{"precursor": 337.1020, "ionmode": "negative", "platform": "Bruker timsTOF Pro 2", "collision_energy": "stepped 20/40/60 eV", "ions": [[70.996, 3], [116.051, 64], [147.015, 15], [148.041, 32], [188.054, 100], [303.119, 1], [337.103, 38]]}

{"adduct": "[M-H]-", "neutral_mass": "338.1089", "precursor_ion": "C19H17N2O2S-", "formula": "C19H18N2O2S", "smiles": "O=C(Cc1csc(Cc2ccccc2)n1)NCc1cccc(O)c1"}
